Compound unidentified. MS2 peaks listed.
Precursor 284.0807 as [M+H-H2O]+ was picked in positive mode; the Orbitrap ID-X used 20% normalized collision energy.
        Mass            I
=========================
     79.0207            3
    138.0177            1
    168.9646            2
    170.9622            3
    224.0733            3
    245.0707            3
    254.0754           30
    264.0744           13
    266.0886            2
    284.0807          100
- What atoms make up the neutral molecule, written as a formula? C13H11F4N3O
- Tentative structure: OC(CNc1ncc(F)cn1)c1ccc(C(F)(F)F)cc1
